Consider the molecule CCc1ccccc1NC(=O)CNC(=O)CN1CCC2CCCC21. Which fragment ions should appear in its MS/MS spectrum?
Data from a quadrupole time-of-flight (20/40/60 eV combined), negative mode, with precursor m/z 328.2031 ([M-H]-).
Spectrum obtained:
97.0161:0.021
120.0819:0.203
130.0664:0.025
159.0926:0.065
177.1029:0.978
207.1132:0.055
328.2033:1.000
